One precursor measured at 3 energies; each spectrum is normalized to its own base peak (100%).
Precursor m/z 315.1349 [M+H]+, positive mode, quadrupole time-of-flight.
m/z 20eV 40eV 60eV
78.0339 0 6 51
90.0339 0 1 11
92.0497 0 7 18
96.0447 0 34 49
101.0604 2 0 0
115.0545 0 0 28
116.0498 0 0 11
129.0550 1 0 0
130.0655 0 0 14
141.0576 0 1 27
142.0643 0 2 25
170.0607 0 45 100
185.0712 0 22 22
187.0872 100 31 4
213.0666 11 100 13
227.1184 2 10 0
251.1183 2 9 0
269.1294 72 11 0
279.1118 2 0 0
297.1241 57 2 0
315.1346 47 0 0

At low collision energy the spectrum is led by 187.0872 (C11H11N2O+); at high energy, 170.0607 (C11H8NO+) takes over.
Q: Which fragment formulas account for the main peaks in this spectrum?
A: 297.1241 C17H17N2O3+; 269.1294 C16H17N2O2+; 227.1184 C14H15N2O+; 213.0666 C12H9N2O2+; 187.0872 C11H11N2O+; 185.0712 C11H9N2O+; 170.0607 C11H8NO+; 142.0643 C10H8N+
Q: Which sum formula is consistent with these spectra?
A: C17H18N2O4
Q: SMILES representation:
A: CC(C)(CC(=O)Nc1cccc(Oc2ccccn2)c1)C(=O)O
